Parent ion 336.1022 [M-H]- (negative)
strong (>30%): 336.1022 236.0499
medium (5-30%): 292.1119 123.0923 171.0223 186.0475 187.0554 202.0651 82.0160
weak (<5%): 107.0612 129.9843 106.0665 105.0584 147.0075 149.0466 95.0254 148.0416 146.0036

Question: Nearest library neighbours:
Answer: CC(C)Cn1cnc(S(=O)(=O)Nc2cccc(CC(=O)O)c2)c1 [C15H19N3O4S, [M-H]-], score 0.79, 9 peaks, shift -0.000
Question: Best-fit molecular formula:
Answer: C15H19N3O4S
Question: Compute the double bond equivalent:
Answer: 8
Question: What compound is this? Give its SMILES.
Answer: Cc1c(NS(=O)(=O)c2cn(CC(C)C)cn2)cccc1C(=O)O
Question: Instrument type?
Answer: Bruker timsTOF Pro 2
Question: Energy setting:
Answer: stepped 20/40/60 eV
Question: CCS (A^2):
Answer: 181.3
